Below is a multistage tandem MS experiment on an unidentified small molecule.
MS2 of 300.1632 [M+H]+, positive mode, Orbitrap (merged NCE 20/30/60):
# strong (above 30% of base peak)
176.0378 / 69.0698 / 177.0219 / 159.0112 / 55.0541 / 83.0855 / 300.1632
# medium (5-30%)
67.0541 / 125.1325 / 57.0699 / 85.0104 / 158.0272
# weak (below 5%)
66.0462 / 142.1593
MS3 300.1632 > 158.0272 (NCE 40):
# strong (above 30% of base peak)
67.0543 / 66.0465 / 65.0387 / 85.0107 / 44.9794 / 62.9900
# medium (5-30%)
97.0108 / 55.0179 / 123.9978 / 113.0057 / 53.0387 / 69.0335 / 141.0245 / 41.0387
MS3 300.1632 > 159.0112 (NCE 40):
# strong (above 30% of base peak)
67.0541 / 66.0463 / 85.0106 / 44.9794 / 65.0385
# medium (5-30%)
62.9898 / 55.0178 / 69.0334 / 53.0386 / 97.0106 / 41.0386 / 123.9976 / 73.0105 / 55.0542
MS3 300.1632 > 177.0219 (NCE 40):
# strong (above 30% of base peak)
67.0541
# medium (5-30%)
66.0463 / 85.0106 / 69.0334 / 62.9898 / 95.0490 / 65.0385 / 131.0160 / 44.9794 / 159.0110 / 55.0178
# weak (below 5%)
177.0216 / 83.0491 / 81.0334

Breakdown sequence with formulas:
C15H26NO3S+ -(C9H18O)-> C6H8NO2S+
C15H26NO3S+ -(C9H19N)-> C6H7O3S+
Question: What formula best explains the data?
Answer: C15H25NO3S
Question: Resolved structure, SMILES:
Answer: CCC(NC(=O)CC1C=CS(=O)(=O)C1)C1CCCCC1
